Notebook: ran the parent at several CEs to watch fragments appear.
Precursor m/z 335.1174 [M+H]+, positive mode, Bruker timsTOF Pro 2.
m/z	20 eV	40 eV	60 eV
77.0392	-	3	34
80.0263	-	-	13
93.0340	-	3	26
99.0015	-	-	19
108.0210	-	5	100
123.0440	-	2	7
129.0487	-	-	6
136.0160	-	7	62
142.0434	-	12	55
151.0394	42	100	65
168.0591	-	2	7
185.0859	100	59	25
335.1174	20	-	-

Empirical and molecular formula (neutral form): C15H18N4O3S. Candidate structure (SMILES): C1CN(c2nnc(C)s2)CCN1C(=O)c1cccc(OC)c1O.
